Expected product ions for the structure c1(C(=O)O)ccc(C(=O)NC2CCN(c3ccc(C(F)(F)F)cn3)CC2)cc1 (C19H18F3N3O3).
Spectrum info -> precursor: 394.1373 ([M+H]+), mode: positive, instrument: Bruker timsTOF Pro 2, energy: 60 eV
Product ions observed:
175.049 | 100% [C7H6F3N2+]
149.024 | 43% [C8H5O3+]
121.029 | 38%
146.022 | 34% [C6H3F3N+]
201.064 | 24% [C9H8F3N2+]
65.039 | 9% [C5H5+]
148.038 | 6% [C6H5F3N+]
93.034 | 6%
229.095 | 4% [C11H12F3N2+]
187.048 | 3% [C8H6F3N2+]
103.018 | 3% [C7H3O+]
173.033 | 3% [C7H4F3N2+]
132.068 | 2% [C8H8N2+]
181.058 | 2%
126.016 | 2% [C6H2F2N+]
131.061 | 2% [C8H7N2+]
Ion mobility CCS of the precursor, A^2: 194.7
